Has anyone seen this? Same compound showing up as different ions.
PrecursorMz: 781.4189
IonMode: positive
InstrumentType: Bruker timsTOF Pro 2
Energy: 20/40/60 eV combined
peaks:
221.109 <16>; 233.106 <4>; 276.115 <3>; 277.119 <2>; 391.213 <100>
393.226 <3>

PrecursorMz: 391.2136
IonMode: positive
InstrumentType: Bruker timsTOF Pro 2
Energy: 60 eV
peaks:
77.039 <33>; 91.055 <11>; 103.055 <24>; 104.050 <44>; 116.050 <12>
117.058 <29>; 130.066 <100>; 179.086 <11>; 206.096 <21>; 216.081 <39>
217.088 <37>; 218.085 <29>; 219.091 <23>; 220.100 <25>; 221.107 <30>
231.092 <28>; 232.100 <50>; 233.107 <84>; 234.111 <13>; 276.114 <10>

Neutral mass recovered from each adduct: 390.2058 from 781.4189 as [2M+H]+; 390.2063 from 391.2136 as [M+H]+.
Question: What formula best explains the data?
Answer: C23H26N4O2
Question: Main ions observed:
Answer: from the [M+H]+ precursor, 233.107 C16H13N2+, 232.100 C16H12N2+, 217.088 C16H11N+, 216.081 C16H10N+, 104.050 C7H6N+
Question: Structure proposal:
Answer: O=C(NCc1cn(-c2ccccc2)nc1-c1ccccc1)NC1CCC(O)CC1
Question: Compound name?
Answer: 3-[(1,3-diphenyl-1H-pyrazol-4-yl)methyl]-1-(4-hydroxycyclohexyl)urea
